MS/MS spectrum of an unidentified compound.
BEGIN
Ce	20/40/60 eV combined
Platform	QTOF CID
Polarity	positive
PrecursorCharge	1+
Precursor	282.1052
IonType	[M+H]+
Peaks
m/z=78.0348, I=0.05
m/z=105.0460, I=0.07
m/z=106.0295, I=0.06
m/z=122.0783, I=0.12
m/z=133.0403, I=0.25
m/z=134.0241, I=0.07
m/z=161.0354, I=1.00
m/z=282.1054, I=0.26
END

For [M+H]+ the neutral molecule weighs 282.1052 - 1.0073 = 281.0979.
Formula: C13H13F2N3O2, +1.2 ppm, RDBE 8 (one of 23 candidates at 10 ppm).
Going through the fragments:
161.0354 C8H5N2O2+, loss of C5H9F2N
122.0783 C5H10F2N+, loss of C8H4N2O2
Pieces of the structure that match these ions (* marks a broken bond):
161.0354 *C(=O)c1cc(-c2ccoc2)n[nH]1
122.0783 *N1CC(CC(F)F)C1
These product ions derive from O=C(c1cc(-c2ccoc2)n[nH]1)N1CC(CC(F)F)C1, molecular formula C13H13F2N3O2.
